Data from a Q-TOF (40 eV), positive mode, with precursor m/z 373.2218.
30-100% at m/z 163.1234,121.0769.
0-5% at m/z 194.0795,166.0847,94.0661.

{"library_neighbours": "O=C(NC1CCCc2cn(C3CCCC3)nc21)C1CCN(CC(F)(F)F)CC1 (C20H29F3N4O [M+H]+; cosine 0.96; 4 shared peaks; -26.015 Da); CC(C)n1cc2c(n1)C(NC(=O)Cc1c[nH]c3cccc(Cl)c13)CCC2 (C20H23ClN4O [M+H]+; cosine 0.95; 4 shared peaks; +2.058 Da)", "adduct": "[M+H]+", "candidate_formulas": "C19H32O7 (-0.8 ppm), C15H29ClN8O (-2.0 ppm), C18H27F3N4O (+2.2 ppm), C18H30F2N4S (-3.8 ppm), C20H28N4O3 (-4.3 ppm); 50 CHNOPSFCl formulas within 10 ppm", "formula": "C18H27F3N4O", "groups": "amide; tertiary amine; piperidine; pyrazole; trifluoromethyl", "smiles": "CC(C)n1cc2c(n1)C(NC(=O)C1CCN(CC(F)(F)F)CC1)CCC2"}
